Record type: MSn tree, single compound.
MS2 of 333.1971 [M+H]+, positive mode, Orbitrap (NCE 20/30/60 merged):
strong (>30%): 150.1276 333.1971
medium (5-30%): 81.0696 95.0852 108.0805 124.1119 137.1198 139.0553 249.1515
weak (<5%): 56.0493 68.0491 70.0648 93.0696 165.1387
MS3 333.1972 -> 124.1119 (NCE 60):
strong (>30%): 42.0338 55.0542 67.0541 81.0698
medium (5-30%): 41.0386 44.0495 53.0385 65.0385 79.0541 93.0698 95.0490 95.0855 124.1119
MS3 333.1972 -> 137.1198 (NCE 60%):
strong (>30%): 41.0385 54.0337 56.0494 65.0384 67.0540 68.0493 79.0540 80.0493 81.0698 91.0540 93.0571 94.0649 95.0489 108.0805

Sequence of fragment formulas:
C19H26FN2O2+ -(C11H12FNO2)-> C8H14N+
C19H26FN2O2+ -(C10H11FNO2)-> C9H15N+
Formula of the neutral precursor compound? C19H25FN2O2. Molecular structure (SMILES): CC(Oc1ccccc1F)C(=O)N1CC(N2CC3CCCC3C2)C1.
